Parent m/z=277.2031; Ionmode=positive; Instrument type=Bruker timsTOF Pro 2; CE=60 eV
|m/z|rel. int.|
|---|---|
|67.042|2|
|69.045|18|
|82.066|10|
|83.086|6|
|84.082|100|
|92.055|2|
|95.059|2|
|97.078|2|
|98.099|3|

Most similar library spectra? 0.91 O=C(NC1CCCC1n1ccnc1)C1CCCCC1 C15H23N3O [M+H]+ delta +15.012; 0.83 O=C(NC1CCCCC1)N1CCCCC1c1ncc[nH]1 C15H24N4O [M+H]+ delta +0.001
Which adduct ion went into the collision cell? [M+H]+
MONOISOTOPIC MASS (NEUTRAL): 276.1950
Formula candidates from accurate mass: C12H25FN4O2 (-1.2 ppm), C15H24N4O (+2.9 ppm), C13H29N2O2P (-3.0 ppm), C14H29ClN2O (-3.7 ppm), C15H32S2 (+4.6 ppm); 8 CHNOPSFCl formulas within 10 ppm
Q: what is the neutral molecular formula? C15H24N4O
Characteristic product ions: 84.082 = tetrahydropyridinium (piperidine type)
Inferred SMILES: O=C(NC1CCCCC1)N1CCC(n2ccnc2)CC1
